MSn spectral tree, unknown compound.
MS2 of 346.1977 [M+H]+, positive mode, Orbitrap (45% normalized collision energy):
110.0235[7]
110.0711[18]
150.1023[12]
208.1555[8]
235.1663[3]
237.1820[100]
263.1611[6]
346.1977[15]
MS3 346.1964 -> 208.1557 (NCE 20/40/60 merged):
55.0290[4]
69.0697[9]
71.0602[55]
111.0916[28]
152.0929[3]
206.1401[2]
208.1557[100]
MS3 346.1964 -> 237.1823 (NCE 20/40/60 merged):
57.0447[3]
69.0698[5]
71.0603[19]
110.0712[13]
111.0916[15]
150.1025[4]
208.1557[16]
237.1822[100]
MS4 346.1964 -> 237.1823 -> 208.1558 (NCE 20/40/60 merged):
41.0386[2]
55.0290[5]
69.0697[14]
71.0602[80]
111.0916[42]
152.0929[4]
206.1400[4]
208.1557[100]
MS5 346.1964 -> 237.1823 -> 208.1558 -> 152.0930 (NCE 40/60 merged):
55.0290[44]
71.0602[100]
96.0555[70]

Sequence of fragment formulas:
C16H24N7O2+ -(C6H6N2O2)-> C10H18N5+
C16H24N7O2+ -(C5H3NO2)-> C11H21N6+ -(CH3N)-> C10H18N5+ -(C4H8)-> C6H10N5+
formula: C16H23N7O2
smiles: c1(CNC(=O)c2cnoc2C)nc(N(C)C)nc(N2CCCCC2)n1
